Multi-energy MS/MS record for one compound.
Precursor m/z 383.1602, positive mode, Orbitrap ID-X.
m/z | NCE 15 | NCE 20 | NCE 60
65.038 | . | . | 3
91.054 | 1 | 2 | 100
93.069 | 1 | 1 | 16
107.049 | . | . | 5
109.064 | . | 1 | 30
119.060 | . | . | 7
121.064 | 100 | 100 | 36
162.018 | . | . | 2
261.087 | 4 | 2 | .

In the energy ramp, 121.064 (C8H9O+) starts as the base peak and 91.054 (C7H7+) ends as it.
Adduct: [M+H]+
Fragments: 121.064 C8H9O+; 109.064 C7H9O+; 93.069 C7H9+; 91.054 C7H7+
Formula: C21H22N2O5
Smiles: COc1ccccc1CN(CC1CCCO1)C(=O)c1cccc2[nH]c(=O)oc12
